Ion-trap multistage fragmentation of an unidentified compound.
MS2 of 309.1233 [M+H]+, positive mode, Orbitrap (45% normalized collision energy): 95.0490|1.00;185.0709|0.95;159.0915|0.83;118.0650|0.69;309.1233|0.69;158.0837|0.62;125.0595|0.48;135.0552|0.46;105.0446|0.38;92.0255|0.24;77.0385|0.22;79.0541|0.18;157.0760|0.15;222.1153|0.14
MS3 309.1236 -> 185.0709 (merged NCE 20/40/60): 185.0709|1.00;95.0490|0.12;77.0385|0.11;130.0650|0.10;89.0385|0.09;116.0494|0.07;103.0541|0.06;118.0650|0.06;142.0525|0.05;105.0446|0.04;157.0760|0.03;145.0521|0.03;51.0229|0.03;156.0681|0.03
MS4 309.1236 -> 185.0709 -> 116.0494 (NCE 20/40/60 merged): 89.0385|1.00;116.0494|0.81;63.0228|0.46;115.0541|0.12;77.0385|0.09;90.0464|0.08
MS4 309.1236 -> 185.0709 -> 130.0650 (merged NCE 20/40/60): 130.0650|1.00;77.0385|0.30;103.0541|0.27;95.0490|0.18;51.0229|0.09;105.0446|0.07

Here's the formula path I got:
C18H17N2O3+ -(C7H8O2)-> C11H9N2O+ -(C2HNO)-> C9H8N+
- Neutral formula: C18H16N2O3
- Canonical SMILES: COc1ccc(OC(=O)c2cnn(-c3ccccc3)c2C)cc1
